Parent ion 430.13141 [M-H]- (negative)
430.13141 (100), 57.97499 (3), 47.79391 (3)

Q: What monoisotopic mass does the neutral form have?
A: 431.1403
Q: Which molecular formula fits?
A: C22H25NO6S
Q: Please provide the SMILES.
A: COCCOC(=O)c1c(C)oc2ccc(NS(=O)(=O)c3c(C)cc(C)cc3C)cc12
Q: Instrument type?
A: Orbitrap ID-X
Q: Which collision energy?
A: NCE 20
